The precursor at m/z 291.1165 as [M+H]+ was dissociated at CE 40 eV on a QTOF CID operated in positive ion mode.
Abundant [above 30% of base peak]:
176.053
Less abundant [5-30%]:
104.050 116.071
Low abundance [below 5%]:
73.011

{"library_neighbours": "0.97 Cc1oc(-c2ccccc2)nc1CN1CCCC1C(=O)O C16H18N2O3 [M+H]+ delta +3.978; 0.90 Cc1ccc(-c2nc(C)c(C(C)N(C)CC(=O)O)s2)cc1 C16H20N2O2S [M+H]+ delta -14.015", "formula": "C15H18N2O2S", "fragments": "176.053 C10H10NS+; 116.071 C5H10NO2+", "groups": "carboxylic acid; tertiary amine; benzene ring; thiazole", "smiles": "Cc1nc(-c2ccccc2)sc1C(C)N(C)CC(=O)O"}
